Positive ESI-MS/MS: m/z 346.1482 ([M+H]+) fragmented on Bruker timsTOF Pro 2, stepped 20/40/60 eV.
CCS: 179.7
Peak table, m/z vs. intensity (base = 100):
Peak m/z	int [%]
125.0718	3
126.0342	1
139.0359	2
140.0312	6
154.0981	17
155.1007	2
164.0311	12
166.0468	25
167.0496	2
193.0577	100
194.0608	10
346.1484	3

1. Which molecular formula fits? C17H17F2N5O
2. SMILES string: N1(Cc2c[nH]nc2-c2c(F)cccc2F)CCC(c2nc(C)no2)C1
3. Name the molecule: 5-(1-{[3-(2,6-difluorophenyl)-1H-pyrazol-4-yl]methyl}pyrrolidin-3-yl)-3-methyl-1,2,4-oxadiazole
